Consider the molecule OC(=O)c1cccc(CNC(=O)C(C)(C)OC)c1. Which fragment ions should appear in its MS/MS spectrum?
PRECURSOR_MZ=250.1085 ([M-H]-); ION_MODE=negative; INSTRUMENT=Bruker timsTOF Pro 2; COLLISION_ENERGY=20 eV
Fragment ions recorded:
116.0715 | 20 C5H10NO2-
174.0922 | 2 C11H12NO-
206.1190 | 100 C12H16NO2-
250.1095 | 40 C13H16NO4-
